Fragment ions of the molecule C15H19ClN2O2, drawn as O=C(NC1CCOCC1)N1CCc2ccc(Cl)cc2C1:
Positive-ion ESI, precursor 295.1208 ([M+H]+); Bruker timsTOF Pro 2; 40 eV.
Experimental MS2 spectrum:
(115.054,0.101) <C9H7+>, (116.062,0.142) <C9H8+>, (130.066,0.043) <C9H8N+>, (139.031,0.056) <C8H8Cl+>, (140.050,0.110) <C10H6N+>, (141.057,0.139) <C10H7N+>, (151.031,0.213) <C9H8Cl+>, (158.060,0.058) <C10H8NO+>, (159.068,0.416), (168.058,0.063) <C9H11ClN+>, (176.027,1.000) <C10H7ClN+>, (194.037,0.608) <C10H9ClNO+>
Ion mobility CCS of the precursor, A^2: 170.9
